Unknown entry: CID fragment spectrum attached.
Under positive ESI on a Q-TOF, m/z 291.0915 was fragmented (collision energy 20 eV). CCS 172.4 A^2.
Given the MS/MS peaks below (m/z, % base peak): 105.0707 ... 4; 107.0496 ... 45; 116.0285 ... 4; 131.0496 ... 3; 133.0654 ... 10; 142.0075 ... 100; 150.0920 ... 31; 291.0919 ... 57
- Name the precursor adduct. [M+H]+
- Monoisotopic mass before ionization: 290.0837
- Can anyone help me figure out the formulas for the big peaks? 150.0920 C9H12NO+; 142.0075 C4H4N3OS+; 133.0654 C9H9O+; 131.0496 C9H7O+; 116.0285 C3H6N3S+; 107.0496 C7H7O+; 105.0707 C8H9+
- Formula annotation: C13H14N4O2S
- SMILES: Cc1nnc(NC(=O)N2CC(Oc3ccccc3)C2)s1
